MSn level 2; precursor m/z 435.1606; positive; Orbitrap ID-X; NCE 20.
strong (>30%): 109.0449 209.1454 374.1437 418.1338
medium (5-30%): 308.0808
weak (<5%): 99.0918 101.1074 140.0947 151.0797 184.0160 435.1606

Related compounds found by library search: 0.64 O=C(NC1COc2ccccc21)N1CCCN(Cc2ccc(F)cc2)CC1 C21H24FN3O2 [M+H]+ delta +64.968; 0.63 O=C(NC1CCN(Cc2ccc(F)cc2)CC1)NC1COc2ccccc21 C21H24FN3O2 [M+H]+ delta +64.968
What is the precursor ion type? [M+H]+
Possible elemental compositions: C19H29ClFN2O4P (-1.0 ppm), C14H24ClFN10OS (+1.2 ppm), C21H24ClFN4O3 (+2.8 ppm), C16H30ClF2N2O5P (-3.6 ppm), C17H30Cl2F2N2O4 (-4.0 ppm); 108 CHNOPSFCl formulas within 5 ppm
Candidate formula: C21H24ClFN4O3
Any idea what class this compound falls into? N-phenylureas
Proposed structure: CC1CN(Cc2ccc(F)cc2)CCN1C(=O)COc1ccc(Cl)cc1NC(N)=O
